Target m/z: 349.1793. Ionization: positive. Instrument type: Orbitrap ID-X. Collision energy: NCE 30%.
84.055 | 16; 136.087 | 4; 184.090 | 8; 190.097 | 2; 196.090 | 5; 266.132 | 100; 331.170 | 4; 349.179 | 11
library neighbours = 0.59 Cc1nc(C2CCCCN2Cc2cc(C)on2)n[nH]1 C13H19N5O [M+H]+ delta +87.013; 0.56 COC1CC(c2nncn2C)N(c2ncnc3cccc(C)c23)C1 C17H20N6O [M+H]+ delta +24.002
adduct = [M+H]+
neutral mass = 348.1732
candidate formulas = C16H21FN6O2 (+2.9 ppm), C16H24N6OS (-3.5 ppm), C12H26F2N2O7 (+3.5 ppm), C13H25ClF4N4 (+4.7 ppm); 26 CHNOPSFCl formulas within 5 ppm
formula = C16H24N6OS
rdbe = 8
smiles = Cn1ncnc1C1(O)CCN(c2nc(C3CCCCC3)ns2)CC1
